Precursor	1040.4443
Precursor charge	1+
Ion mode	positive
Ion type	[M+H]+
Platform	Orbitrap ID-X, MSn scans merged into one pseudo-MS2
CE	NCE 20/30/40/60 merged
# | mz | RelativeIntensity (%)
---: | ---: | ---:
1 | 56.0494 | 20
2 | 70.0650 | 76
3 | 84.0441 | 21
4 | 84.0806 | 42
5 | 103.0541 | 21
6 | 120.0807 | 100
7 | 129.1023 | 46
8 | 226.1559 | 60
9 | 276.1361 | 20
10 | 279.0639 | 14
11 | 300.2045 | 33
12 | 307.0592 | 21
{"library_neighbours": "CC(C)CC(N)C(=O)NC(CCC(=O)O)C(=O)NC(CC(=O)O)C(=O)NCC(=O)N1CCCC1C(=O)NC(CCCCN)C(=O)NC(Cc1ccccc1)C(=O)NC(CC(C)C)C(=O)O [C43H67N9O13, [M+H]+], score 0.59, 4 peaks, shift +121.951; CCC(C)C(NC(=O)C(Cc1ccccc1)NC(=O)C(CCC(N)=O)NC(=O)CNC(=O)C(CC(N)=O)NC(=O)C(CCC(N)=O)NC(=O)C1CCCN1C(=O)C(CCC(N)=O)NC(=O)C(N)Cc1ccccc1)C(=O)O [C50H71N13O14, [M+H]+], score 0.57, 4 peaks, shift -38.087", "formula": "C46H65N13O11S2", "precursor_ion": "C46H66N13O11S2+", "fragments": "120.0807 C8H10N+, 70.0650 C4H8N+, 56.0494 C3H6N+", "name": "Felypressin", "smiles": "NCCCCC(NC(=O)C1CCCN1C(=O)C1CSSCC(N)C(=O)NC(Cc2ccccc2)C(=O)NC(Cc2ccccc2)C(=O)NC(CCC(N)=O)C(=O)NC(CC(N)=O)C(=O)N1)C(=O)NCC(N)=O"}
